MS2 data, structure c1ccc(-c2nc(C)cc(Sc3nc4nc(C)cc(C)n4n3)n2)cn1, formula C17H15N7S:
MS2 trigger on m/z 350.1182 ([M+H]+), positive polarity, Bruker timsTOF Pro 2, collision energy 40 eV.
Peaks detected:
[147.0799,5] [148.0738,3](C7H8N4+) [158.0732,5] [159.0796,21] [170.0729,7](C10H8N3+) [176.0429,3] [202.0440,8](C10H8N3S+) [203.0518,100](C10H9N3S+) [251.1050,4] [277.1215,6] [291.1378,8] [292.1436,10] [350.1199,6](C17H16N7S+)
CCS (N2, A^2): 186.6
